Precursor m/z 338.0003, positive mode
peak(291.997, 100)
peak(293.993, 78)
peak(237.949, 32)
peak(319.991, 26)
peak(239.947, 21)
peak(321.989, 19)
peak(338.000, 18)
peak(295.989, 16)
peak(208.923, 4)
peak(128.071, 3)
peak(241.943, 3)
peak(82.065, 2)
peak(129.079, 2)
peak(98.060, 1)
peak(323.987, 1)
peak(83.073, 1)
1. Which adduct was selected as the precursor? [M+H]+
2. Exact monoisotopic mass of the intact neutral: 336.9942
3. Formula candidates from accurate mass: C16H5Cl2N5 (+2.4 ppm), C11H7N5O4S2 (-2.7 ppm), C12H13Cl2NO4S (-3.6 ppm), C8H6ClF2N7O2S (-8.9 ppm), C10H7F3N3O3PS (+9.6 ppm); 98 CHNOPSFCl formulas within 10 ppm
4. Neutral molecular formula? C12H13Cl2NO4S
5. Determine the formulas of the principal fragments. 319.991 C12H12Cl2NO3S+, 291.997 C11H12Cl2NO2S+, 237.949 C7H6Cl2NO2S+, 208.923 C6H3Cl2O2S+
6. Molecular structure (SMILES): O=C(O)C1CCN(S(=O)(=O)c2cc(Cl)cc(Cl)c2)CC1
7. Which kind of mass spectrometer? Bruker timsTOF Pro 2
8. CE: 20 eV
9. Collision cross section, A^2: 168.4
